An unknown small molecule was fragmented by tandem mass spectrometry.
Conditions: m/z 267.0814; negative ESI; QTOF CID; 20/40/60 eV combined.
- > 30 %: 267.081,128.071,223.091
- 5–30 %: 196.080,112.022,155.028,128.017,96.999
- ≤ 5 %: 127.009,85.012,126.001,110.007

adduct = [M-H]-
neutral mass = 268.0882
formula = C12H16N2O3S
smiles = CC1(C(=O)O)CCN(C(=O)CCc2cscn2)C1
